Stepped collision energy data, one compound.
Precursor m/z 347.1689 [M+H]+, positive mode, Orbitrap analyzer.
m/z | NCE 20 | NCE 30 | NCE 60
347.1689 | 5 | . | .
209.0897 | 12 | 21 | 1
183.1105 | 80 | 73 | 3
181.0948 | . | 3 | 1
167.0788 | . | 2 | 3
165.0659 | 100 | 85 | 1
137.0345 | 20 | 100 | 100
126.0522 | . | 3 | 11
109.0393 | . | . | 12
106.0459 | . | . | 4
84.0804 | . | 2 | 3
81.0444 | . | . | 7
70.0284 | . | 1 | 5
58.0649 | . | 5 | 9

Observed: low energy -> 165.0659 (C8H9N2O2+) base peak; high energy -> 137.0345 (C6H5N2O2+) base peak.
Which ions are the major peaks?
209.0897 C8H12F3N2O+, 183.1105 C7H14F3N2+, 165.0659 C8H9N2O2+, 137.0345 C6H5N2O2+, 126.0522 C4H7F3N+, 109.0393 C5H5N2O+
Formula:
C15H21F3N4O2
Compound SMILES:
N1(CC(F)(F)F)CCN(C(=O)Nc2cccnc2OCC)CC1C
